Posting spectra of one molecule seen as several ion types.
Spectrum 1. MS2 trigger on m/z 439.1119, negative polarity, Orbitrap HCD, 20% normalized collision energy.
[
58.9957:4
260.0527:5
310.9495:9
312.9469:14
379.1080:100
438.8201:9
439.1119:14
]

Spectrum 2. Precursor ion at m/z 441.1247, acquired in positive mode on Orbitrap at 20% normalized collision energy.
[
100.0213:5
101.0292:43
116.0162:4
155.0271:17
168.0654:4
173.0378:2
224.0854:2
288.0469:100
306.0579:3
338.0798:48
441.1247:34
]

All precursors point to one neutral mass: 440.1192 from 439.1119 as [M-H]-, 440.1174 from 441.1247 as [M+H]+.
Which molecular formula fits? C18H24N4O5S2
Which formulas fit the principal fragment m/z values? from the [M+H]+ precursor, 338.0798 C14H16N3O5S+; 288.0469 C10H14N3O3S2+; 116.0162 C4H6NOS+; 101.0292 C4H7NS+; 100.0213 C4H6NS+
Assigned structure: CCn1cc(C(=O)Nc2cc(OC)cc(OC)c2)c(S(=O)(=O)N2CCSCC2)n1
What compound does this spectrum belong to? N-(3,5-DIMETHOXYPHENYL)-1-ETHYL-3-(THIOMORPHOLINE-4-SULFONYL)-1H-PYRAZOLE-4-CARBOXAMIDE
